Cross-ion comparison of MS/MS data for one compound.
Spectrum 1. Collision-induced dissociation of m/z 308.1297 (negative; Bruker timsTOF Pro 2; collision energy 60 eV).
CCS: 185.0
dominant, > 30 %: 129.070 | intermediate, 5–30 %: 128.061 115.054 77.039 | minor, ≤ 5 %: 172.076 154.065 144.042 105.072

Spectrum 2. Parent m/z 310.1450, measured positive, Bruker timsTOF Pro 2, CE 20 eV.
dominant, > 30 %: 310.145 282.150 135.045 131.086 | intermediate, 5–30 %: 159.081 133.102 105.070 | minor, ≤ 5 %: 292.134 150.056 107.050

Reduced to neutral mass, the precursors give 309.1370 from 308.1297 as [M-H]-; 309.1377 from 310.1450 as [M+H]+.
FORMULA	C19H19NO3
FRAGMENTS	from the [M+H]+ precursor, 282.150 C18H20NO2+; 135.045 C8H7O2+; 133.102 C10H13+; 131.086 C10H11+; 105.070 C8H9+
SMILES	Cc1cccc(C2(C(=O)NCc3ccc(C(=O)O)cc3)CC2)c1
NAME	4-({[1-(3-methylphenyl)cyclopropyl]formamido}methyl)benzoic acid
